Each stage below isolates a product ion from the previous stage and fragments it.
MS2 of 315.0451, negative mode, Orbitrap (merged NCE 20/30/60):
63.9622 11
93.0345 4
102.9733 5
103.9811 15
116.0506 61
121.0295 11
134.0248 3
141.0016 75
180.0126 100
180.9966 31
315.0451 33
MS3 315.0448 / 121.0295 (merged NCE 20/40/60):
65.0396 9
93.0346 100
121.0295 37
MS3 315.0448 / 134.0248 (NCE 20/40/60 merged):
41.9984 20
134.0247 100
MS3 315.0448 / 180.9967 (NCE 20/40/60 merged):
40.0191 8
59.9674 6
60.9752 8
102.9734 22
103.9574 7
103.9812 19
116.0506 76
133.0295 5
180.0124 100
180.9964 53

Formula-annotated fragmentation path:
C15H11N2O4S-, minus C8H6N2O2S gives C7H5O2-
C15H11N2O4S-, minus C8H7NO2S gives C7H4NO2-
C15H11N2O4S-, minus C7H6N2O gives C8H5O3S-
ADDUCT	[M-H]-
FORMULA	C15H12N2O4S
SMILES	O=C1NN=C(CS(=O)(=O)c2ccccc2)Oc2ccccc21
NAME	2-[(phenylsulfonyl)methyl]-1,3,4-benzoxadiazepin-5-ol
